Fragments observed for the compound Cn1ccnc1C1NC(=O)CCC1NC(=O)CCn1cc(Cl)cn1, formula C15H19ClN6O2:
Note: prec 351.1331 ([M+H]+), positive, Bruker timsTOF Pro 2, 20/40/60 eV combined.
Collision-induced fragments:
83.061 = 22% C4H7N2+; 95.061 = 13% C5H7N2+; 96.068 = 12% C5H8N2+; 109.077 = 7% C6H9N2+; 123.092 = 8% C7H11N2+; 124.088 = 9% C6H10N3+; 133.076 = 6% C8H9N2+; 136.088 = 14% C7H10N3+; 150.103 = 33% C8H12N3+; 157.017 = 12% C6H6ClN2O+; 161.072 = 6%; 177.114 = 9% C9H13N4+; 178.098 = 100% C9H12N3O+; 231.124 = 18% C12H15N4O+; 232.109 = 19% C12H14N3O2+; 249.135 = 74% C12H17N4O2+; 351.134 = 66% C15H20ClN6O2+
